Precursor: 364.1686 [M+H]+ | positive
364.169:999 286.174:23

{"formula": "C18H25N3O3S", "instrument": "Orbitrap ID-X", "collision_energy": "NCE 15%"}
